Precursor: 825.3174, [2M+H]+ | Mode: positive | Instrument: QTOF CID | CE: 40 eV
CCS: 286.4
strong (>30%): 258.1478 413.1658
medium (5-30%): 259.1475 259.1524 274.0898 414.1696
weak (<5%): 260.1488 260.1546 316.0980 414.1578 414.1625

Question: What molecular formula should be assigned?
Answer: C21H24N4O3S
Question: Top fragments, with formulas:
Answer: 274.0898 C15H16NO2S+
Question: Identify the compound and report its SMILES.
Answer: Cc1ccc(N(CCC(=O)Nc2cnn(C)c2)S(=O)(=O)c2ccc(C)cc2)cc1
